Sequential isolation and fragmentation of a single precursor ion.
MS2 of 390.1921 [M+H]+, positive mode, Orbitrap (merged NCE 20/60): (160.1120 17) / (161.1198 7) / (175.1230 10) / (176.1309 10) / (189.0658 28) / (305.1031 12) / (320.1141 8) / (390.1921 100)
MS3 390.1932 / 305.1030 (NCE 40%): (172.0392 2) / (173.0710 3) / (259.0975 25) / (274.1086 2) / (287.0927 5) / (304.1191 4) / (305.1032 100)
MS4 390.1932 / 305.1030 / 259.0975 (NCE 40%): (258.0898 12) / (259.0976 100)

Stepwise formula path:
C22H24N5O2+, minus C5H11N gives C17H13N4O2+, minus CH2O2 gives C16H11N4+
- Proposed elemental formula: C22H23N5O2
- Structure, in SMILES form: O=C(O)c1cccc(Nc2ccnc(Nc3ccc(N4CCCCC4)cc3)n2)c1
